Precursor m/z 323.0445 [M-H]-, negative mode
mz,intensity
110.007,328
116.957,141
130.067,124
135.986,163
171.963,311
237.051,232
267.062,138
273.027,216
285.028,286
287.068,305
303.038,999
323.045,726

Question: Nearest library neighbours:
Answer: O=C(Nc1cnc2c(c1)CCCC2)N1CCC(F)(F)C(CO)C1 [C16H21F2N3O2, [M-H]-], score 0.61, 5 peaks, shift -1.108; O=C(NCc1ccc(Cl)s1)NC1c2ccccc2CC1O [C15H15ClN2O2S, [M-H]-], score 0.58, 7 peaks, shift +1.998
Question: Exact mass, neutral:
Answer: 324.0511
Question: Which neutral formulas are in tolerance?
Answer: C12H15ClF2N2O2S (+2.1 ppm), C13H18Cl2O5 (-4.2 ppm), C13H16ClF2O3P (+7.4 ppm); 100 CHNOPSFCl formulas within 10 ppm
Question: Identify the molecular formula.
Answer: C12H15ClF2N2O2S
Question: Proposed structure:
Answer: C1CC(F)(F)C(CO)CN1C(=O)NCc1ccc(Cl)s1
Question: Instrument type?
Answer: Bruker timsTOF Pro 2
Question: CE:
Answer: stepped 20/40/60 eV
Question: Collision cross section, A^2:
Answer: 166.8
